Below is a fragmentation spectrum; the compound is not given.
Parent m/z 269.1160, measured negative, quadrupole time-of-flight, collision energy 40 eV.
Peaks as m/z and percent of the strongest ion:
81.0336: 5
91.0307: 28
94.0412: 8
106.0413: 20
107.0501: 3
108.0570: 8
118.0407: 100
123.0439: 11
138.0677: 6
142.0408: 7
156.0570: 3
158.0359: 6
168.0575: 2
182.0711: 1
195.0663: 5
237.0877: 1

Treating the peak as [M-H]- leaves a neutral of 269.1160 + 1.0073 = 270.1233 Da.
25 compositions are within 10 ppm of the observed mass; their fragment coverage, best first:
C13H14N6O +1.4 ppm, 100%
C12H18N2O5 +6.3 ppm, 92%
C10H15FN6O2 -2.9 ppm, 90%
Formula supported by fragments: C13H14N6O, +1.4 ppm, RDBE 10.
Going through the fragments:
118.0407 C6H4N3-, loss of C7H9N3O
108.0570 C5H6N3-, loss of C8H7N3O
106.0413 C5H4N3-, loss of C8H9N3O
94.0412 C4H4N3-, loss of C9H9N3O
91.0307 C5H3N2-, loss of C8H10N4O
Cleavage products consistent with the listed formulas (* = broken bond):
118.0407 *N(*)c1cc(C#N)ccn1
94.0412 *CC(*)c1ncn[nH]1
Formula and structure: C13H14N6O; COC1CC(c2ncn[nH]2)N(c2cc(C#N)ccn2)C1
